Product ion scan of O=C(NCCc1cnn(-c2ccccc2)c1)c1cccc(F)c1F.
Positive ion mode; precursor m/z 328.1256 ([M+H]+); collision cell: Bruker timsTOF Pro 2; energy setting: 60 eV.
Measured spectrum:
77.0387 74
104.0499 23
113.0202 100
127.0546 14
130.0656 25
141.0154 90
144.0807 14
155.0611 15
